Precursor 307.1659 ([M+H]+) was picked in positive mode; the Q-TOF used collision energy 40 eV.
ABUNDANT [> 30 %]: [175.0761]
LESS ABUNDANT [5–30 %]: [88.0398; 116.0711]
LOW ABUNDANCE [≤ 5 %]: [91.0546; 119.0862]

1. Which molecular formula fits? C16H22N2O4
2. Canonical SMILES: CCOC(=O)NCCNC(=O)c1cc2c(cc1O)CCCC2
